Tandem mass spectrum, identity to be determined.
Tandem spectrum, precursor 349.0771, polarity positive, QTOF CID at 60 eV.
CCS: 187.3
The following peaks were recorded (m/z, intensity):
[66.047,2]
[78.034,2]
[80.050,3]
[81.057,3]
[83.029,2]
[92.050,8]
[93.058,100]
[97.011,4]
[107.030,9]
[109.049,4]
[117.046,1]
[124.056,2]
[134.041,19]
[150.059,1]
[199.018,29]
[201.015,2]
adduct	[M+H]+
neutral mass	348.0692
precursor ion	C15H14FN4O3S+
fragments	107.030 C7H4F+
formula	C15H13FN4O3S
rdbe	11
groups	sulfonamide, benzene ring, pyridine, aryl fluoride
smiles	Cc1ccc(S(=O)(=O)Nc2nnc(-c3cc(F)ccc3C)o2)cn1
